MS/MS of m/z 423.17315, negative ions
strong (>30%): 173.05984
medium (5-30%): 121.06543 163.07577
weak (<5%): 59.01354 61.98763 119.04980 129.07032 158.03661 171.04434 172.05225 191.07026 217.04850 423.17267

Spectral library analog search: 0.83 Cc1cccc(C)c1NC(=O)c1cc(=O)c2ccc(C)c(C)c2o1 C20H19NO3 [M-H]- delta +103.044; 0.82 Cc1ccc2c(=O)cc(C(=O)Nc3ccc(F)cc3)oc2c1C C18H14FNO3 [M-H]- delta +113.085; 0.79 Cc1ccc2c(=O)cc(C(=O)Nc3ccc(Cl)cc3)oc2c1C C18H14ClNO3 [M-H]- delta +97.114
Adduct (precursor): [M-H]-
Neutral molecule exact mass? 424.1821
Formulas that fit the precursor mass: C16H26F6N2O4 (+1.8 ppm), C24H28N2O3S (-3.9 ppm), C27H24N2O3 (+4.1 ppm), C22H22F2N6O (-4.5 ppm); 74 CHNOPSFCl formulas within 5 ppm
What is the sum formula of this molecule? C24H28N2O3S
Structure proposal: Cc1cc(C)c2c(=O)cc(C(=O)NCC(c3cccs3)N3CCCCCC3)oc2c1
MS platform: Orbitrap ID-X, MSn scans merged into one pseudo-MS2
Collision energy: merged NCE 20/30/40/60
